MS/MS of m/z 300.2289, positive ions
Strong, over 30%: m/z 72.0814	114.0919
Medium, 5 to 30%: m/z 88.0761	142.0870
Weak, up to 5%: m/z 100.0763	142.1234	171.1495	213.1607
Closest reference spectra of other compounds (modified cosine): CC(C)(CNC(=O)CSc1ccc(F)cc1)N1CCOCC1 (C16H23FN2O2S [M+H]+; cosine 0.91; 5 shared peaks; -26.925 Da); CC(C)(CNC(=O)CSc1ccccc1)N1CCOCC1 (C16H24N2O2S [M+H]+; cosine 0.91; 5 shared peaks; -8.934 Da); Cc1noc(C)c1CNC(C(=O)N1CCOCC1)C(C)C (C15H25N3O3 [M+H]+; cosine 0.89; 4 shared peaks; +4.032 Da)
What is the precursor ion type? [M+H]+
Neutral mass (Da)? 299.2209
Which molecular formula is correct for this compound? C15H29N3O3
Deduce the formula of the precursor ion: C15H30N3O3+
Which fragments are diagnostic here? 100.0763 = methylene-morpholinium, 72.0814 = valine immonium
Best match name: 2-acetamido-3-methyl-N-[2-methyl-2-(morpholin-4-yl)propyl]butanamide
Structural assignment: CC(=O)NC(C(=O)NCC(C)(C)N1CCOCC1)C(C)C
Instrument: Bruker timsTOF Pro 2
Energy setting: 40 eV
Collision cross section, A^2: 166.0
